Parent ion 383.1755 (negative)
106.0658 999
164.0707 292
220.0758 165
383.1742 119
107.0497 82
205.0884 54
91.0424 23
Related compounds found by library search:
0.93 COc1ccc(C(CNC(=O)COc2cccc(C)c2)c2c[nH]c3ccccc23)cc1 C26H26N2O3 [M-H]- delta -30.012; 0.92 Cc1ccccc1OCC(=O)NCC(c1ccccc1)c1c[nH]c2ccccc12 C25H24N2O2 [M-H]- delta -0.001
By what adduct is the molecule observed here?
[M-H]-
Give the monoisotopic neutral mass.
384.1838
Identify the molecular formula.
C25H24N2O2
What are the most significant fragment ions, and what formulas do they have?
205.0884 C15H11N-, 164.0707 C9H10NO2-, 107.0497 C7H7O-, 106.0658 C7H8N-
Canonical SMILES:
c1ccc(C)cc1OCC(=O)NCC(c1ccccc1)c1c[nH]c2ccccc12
Compound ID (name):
N-[2-(1H-indol-3-yl)-2-phenylethyl]-2-(3-methylphenoxy)acetamide
MS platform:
Orbitrap ID-X, MSn scans merged into one pseudo-MS2
CE:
NCE 20/30/40/60 merged
